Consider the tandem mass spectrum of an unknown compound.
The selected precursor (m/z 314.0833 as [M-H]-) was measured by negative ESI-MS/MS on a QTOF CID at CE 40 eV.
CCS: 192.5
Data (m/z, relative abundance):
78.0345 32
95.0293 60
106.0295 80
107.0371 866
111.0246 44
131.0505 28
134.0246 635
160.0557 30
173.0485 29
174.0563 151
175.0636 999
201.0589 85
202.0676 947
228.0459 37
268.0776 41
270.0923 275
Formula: C17H14FNO4
Smiles: O=C(O)C1(C(=O)Nc2ccc(Oc3cccc(F)c3)cc2)CC1
